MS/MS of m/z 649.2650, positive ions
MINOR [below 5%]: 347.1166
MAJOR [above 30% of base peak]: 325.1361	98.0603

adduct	[2M+H]+
formula	C16H18F2N2O3
fragments	325.1361 C16H19F2N2O3+; 98.0603 C5H8NO+
groups	amide, lactam, benzene ring, morpholine, aryl fluoride
smiles	CN1C(=O)CCC1C(=O)N1CCOC(c2ccc(F)c(F)c2)C1
instrument	Bruker timsTOF Pro 2
collision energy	40 eV
ccs	246.2
